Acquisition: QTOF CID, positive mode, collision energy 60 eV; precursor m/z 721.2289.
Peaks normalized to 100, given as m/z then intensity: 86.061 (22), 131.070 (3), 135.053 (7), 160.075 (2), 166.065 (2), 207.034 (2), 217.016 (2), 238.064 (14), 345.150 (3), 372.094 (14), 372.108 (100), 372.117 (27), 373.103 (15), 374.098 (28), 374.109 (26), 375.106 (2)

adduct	[2M+Na]+
formula	C17H20ClN3O3
smiles	C1CN(C(=O)Cc2cccc(Cl)c2)C(c2noc(C(C)C)n2)CO1
name	2-(3-chlorophenyl)-1-{3-[5-(propan-2-yl)-1,2,4-oxadiazol-3-yl]morpholin-4-yl}ethan-1-one
